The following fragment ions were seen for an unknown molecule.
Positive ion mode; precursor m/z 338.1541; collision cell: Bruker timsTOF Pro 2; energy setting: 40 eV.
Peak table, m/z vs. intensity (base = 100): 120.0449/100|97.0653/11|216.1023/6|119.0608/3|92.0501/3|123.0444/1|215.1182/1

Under [M+H]+, neutral M equals 338.1541 - 1.0073 = 337.1468 Da.
Accurate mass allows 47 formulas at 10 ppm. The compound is C16H23N3O3S (+2.4 ppm, 7 rings plus double bonds).
MS2 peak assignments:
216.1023 C13H14NO2+, loss of C3H10N2OS
120.0449 C7H6NO+, loss of C9H18N2O2S
97.0653 C6H9O+, loss of C10H15N3O2S
92.0501 C6H6N+, loss of C10H18N2O3S
Observed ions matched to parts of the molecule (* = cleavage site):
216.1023 *C(=O)c1ccc(NC(=O)C2CC2(C)C)cc1
97.0653 *C(=O)C1CC1(C)C
92.0501 *Nc1ccc(*)cc1
Result: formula C16H23N3O3S, SMILES CN(C)S(C)(=O)=NC(=O)c1ccc(NC(=O)C2CC2(C)C)cc1
